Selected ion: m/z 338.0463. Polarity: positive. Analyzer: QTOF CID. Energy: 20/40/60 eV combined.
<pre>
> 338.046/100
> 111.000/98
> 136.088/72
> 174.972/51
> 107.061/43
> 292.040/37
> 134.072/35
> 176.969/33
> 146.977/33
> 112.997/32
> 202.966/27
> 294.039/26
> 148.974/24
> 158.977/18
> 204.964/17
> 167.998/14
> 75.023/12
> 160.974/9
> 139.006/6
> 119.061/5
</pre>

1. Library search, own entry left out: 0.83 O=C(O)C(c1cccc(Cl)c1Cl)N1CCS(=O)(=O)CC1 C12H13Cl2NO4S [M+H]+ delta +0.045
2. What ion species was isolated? [M+H]+
3. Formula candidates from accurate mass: C15H13Cl2N3O2 (+1.6 ppm), C12H12N5O3PS (-2.4 ppm), C13H9ClFN5O3 (+3.6 ppm), C10H7N7O7 (-5.0 ppm), C11H13FNO8P (+8.1 ppm); 106 CHNOPSFCl formulas within 10 ppm
4. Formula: C15H13Cl2N3O2
5. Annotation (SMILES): O=C(O)C(c1cccc(Cl)c1Cl)N1CCc2nccnc2C1
